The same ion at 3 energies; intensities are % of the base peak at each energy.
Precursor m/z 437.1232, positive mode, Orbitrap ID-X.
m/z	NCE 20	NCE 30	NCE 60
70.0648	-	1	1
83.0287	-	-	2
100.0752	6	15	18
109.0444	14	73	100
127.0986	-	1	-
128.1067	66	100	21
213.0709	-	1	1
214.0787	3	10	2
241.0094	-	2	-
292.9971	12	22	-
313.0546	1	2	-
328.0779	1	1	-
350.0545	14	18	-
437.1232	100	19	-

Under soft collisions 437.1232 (C21H27BrFN2O2+) leads; under hard collisions 109.0444 (C7H6F+) leads.
What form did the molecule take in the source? [M+H]+
Fragment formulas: 350.0545 C17H18BrFNO+, 292.9971 C14H11BrFO+, 214.0787 C14H11FO+, 128.1067 C7H14NO+, 109.0444 C7H6F+, 100.0752 C5H10NO+
Q: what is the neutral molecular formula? C21H26BrFN2O2
Deduced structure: Fc1ccccc1COc1ccc(Br)cc1CNCCCN1CCOCC1
